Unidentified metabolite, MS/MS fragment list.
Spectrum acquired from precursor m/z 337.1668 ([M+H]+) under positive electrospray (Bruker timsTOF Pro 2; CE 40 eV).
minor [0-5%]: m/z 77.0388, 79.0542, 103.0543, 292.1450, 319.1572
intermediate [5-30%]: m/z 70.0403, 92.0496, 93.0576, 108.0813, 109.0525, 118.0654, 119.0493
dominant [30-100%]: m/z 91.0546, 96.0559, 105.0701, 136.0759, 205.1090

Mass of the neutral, [M+H]+ basis: 337.1668 - 1.0073 = 336.1595 Da
Of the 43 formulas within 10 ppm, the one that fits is C19H20N4O2 (+2.7 ppm, RDBE 12).
Can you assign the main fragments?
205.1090 C10H13N4O+, loss of C9H8O
136.0759 C8H10NO+, loss of C11H11N3O
118.0654 C8H8N+, loss of C11H13N3O2
108.0813 C7H10N+, loss of C12H11N3O2
105.0701 C8H9+, loss of C11H12N4O2
96.0559 C4H6N3+, loss of C15H15NO2
92.0496 C6H6N+, loss of C13H15N3O2
91.0546 C7H7+, loss of C12H14N4O2; benzyl/tropylium
70.0403 C2H4N3+, loss of C17H17NO2
Fragment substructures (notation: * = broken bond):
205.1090 *Nc1cccc(OCCn2cncn2)c1
136.0759 *CCOc1cccc(N*)c1
105.0701 *CCc1ccccc1
96.0559 *CCn1cncn1
Annotation: c1ccc(NC(=O)CCc2ccccc2)cc1OCCn1cncn1, C19H20N4O2
